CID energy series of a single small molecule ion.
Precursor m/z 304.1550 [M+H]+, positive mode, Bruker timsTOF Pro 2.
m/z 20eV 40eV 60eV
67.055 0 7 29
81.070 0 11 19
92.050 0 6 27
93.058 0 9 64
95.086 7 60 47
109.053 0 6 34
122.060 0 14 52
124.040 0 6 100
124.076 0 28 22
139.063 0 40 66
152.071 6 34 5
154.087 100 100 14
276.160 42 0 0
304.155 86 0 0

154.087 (C8H12NO2+) is most intense at low collision energy but is overtaken by 124.040 (C6H6NO2+) at high collision energy.
Fragments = 276.160 C16H22NO3+, 154.087 C8H12NO2+, 152.071 C8H10NO2+, 139.063 C7H9NO2+, 124.076 C7H10NO+, 124.040 C6H6NO2+, 122.060 C7H8NO+, 109.053 C6H7NO+
Formula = C17H21NO4
Smiles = COc1ccc(N2C(=O)CC3(CCCCC3)C2=O)c(OC)c1
Name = 2-(2,4-dimethoxyphenyl)-2-azaspiro[4.5]decane-1,3-dione
